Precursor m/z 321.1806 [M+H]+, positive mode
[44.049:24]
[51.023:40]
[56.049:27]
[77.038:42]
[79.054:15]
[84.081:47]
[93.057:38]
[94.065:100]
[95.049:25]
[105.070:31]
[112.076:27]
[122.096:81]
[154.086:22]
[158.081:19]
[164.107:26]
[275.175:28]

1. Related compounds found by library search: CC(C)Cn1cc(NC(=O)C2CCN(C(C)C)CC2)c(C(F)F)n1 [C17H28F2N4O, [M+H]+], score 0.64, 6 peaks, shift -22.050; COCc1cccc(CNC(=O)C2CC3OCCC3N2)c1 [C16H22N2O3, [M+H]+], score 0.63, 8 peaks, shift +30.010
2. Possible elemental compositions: C15H26F2N2OS (-0.2 ppm), C17H24N2O4 (-0.9 ppm), C10H24N8O2S (-3.0 ppm); 13 CHNOPSFCl formulas within 5 ppm
3. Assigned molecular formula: C17H24N2O4
4. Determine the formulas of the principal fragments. 122.096 C8H12N+; 94.065 C6H8N+; 84.081 C5H10N+
5. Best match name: 4-(2-ethylanilino)-4-oxo-2-(oxolan-2-ylmethylamino)butanoic acid
6. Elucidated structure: O=C(O)C(CC(=O)Nc1ccccc1CC)NCC1CCCO1
7. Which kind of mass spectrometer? Orbitrap ID-X, MSn scans merged into one pseudo-MS2
8. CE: stepped or merged NCE 20/30/40/60
